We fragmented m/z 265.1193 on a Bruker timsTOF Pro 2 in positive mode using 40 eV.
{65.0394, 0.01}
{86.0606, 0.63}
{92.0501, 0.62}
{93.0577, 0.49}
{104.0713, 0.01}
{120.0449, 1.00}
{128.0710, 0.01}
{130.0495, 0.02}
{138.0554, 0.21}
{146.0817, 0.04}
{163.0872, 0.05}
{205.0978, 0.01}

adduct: [M+H]+
candidate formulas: C12H21ClO4 (-3.1 ppm), C11H21FN2S2 (-3.8 ppm), C13H16N2O4 (+3.8 ppm), C8H17ClN6O2 (+7.1 ppm), C7H17N6O3P (+7.8 ppm); 18 CHNOPSFCl formulas within 10 ppm
formula: C13H16N2O4
smiles: O=C(O)CC1COCCN1C(=O)Cc1cccnc1
